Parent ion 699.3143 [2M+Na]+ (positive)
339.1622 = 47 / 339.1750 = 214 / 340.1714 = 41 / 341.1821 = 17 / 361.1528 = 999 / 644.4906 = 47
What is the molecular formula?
C20H22N2O3
Assign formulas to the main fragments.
361.1528 C20H22N2NaO3+
Instrument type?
Bruker timsTOF Pro 2
Energy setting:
20 eV
CCS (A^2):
247.2
